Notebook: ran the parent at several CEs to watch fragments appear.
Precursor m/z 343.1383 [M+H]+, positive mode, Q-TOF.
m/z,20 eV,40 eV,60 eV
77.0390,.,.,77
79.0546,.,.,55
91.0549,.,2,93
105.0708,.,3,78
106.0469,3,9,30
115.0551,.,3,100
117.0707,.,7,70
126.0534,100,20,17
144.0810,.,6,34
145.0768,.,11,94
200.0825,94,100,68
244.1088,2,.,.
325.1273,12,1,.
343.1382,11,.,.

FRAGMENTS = 325.1273 C15H16F3N4O+, 126.0534 C4H7F3N+, 106.0469 C4H6F2N+, 77.0390 C6H5+
FORMULA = C15H17F3N4O2
SMILES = Cc1cc(C)cc(-n2ncc(C(=O)N(CCO)CC(F)(F)F)n2)c1
